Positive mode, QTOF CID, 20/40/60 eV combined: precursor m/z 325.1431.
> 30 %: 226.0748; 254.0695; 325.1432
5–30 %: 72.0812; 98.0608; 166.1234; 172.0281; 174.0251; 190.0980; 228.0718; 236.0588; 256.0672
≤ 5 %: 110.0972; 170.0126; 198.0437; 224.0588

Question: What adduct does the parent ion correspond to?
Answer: [M+H]+
Question: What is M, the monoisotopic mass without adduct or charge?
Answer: 324.1353
Question: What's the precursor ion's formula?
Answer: C15H22ClN4O2+
Question: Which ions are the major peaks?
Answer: 254.0695 C11H13ClN3O2+, 226.0748 C10H13ClN3O+, 172.0281 C6H7ClN3O+, 166.1234 C10H16NO+, 72.0812 C4H10N+
Question: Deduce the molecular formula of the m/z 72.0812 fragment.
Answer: C4H10N+
Question: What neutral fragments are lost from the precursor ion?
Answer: C4H9N (pyrrolidine) to 254.0695
Question: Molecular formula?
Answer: C15H21ClN4O2
Question: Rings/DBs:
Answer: 7
Question: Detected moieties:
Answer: amide; aniline nitrogen; piperidine; pyrrolidine; aryl chloride
Question: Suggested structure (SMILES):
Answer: Cn1ncc(N2CCC(C(=O)N3CCCC3)CC2)c(Cl)c1=O
